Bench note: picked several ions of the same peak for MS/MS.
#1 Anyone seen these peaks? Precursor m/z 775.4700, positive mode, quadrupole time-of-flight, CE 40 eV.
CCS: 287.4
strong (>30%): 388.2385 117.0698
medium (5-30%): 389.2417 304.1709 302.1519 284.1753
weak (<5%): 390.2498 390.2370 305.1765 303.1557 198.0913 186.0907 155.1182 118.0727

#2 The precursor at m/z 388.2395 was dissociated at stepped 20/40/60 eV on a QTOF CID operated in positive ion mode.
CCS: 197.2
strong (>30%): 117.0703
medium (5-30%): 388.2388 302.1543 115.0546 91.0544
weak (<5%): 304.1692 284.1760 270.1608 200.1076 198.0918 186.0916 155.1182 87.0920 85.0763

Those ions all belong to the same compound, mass 387.2314 from 775.4700 as [2M+H]+, 387.2322 from 388.2395 as [M+H]+.
Give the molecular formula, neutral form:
C25H29N3O
Fragmentation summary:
from the [M+H]+ precursor, 155.1182 C8H15N2O+, 117.0703 C9H9+, 115.0546 C9H7+, 91.0544 C7H7+, 87.0920 C4H11N2+
What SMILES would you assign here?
O=C(CCCc1c[nH]c2ccccc12)N1CCN(CC=Cc2ccccc2)CC1
Exam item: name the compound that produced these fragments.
4-(1H-indol-3-yl)-1-[4-(3-phenylprop-2-en-1-yl)piperazin-1-yl]butan-1-one
